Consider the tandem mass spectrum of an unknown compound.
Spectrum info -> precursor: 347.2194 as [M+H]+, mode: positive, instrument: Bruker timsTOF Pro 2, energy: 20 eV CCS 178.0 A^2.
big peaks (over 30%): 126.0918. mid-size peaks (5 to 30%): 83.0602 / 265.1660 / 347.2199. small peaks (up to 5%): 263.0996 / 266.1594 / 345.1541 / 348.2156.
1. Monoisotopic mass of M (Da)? 346.2117
2. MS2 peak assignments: 265.1660 C13H21N4O2+; 126.0918 C7H12NO+; 83.0602 C4H7N2+
3. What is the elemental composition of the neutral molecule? C17H26N6O2
4. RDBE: 8
5. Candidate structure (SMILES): CCN1CCOC(CNC(=O)Cc2ccnn2C)C1c1nccn1C
